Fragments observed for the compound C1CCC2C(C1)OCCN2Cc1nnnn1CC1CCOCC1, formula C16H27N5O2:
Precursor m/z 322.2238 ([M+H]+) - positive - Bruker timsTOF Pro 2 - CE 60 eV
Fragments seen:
mz;I(rel)
72.0448;35
79.0543;24
81.0706;110
86.0605;137
124.1126;27
154.1234;999
CCS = 182.0
